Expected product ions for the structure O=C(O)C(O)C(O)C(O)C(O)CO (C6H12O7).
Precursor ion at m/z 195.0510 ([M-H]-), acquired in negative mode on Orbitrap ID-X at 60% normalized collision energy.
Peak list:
large [over 30%] | 59.0134 [C2H3O2-]; 75.0083 [C2H3O3-]
medium [5 to 30%] | 41.0029 [C2HO-]; 43.0185 [C2H3O-]; 44.9978 [CHO2-]; 55.0185 [C3H3O-]; 57.0341 [C3H5O-]; 71.0134 [C3H3O2-]; 72.9927 [C2HO3-]
small [up to 5%] | 85.0291 [C4H5O2-]; 87.0083 [C3H3O3-]
